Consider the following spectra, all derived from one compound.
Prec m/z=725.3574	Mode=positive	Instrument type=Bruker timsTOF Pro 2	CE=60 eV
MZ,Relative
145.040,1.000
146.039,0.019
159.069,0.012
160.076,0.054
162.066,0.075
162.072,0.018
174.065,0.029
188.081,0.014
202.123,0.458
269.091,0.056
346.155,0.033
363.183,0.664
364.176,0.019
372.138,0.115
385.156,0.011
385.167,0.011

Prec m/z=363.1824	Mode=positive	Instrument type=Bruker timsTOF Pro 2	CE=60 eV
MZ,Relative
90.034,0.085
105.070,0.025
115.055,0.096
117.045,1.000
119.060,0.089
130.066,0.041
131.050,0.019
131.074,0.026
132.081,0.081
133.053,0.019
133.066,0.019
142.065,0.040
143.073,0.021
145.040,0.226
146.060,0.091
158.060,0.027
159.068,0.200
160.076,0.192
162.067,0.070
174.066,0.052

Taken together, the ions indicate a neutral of 362.1751 from 725.3574 as [2M+H]+; 362.1751 from 363.1824 as [M+H]+.
State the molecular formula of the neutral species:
C21H22N4O2
Annotated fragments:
from the [2M+H]+ precursor, 363.183 C21H23N4O2+, 202.123 C13H16NO+, 162.066 C8H8N3O+, 160.076 C10H10NO+, 145.040 C8H5N2O+
Translate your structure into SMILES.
CCCOc1ccc2[nH]cc(CCNC(=O)c3cncc4[nH]ccc34)c2c1
